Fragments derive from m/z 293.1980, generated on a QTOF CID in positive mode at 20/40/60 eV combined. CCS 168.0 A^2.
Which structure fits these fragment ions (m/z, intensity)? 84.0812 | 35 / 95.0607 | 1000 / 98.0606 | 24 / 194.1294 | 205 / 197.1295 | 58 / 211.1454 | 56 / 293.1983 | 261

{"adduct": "[M+H]+", "neutral_mass": "292.1899", "formula": "C15H24N4O2", "rdbe": "6", "smiles": "COC1CC(C(=O)N2CCCC2)N(Cc2cnn(C)c2)C1"}
